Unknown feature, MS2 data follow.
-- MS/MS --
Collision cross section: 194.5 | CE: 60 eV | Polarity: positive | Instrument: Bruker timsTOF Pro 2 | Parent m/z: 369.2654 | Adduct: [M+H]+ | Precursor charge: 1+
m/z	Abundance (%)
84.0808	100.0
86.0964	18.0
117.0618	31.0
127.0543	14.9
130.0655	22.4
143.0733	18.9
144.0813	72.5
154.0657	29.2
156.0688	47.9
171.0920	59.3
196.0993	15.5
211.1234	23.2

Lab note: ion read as [M+H]+, so M = 369.2654 - 1.0073 = 368.2581 Da.
23 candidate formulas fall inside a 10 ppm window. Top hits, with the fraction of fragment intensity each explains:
C22H32N4O +1.4 ppm, 93%
C12H30F2N10O +2.5 ppm, 34%
C14H36N6O3S +3.2 ppm, 47%
C12H33FN10S -3.6 ppm, 33%
C15H29FN10 +5.6 ppm, 65%
Given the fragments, C22H32N4O is the most plausible formula (+1.4 ppm; RDBE 9).
Subformula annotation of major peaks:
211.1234 C14H15N2+, loss of C8H18N2O
171.0920 C11H11N2+, loss of C11H22N2O
156.0688 C10H8N2+, loss of C12H25N2O
154.0657 C11H8N+, loss of C11H25N3O
84.0808 C5H10N+, loss of C17H23N3O
Which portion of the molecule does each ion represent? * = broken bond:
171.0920 *Cc1cnn(-c2ccccc2)c1C*
84.0808 *CN(C)C1CC1
The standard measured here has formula C22H32N4O and structure CN(CC(O)CN1Cc2cnn(-c3ccccc3)c2CC(C)(C)C1)C1CC1.
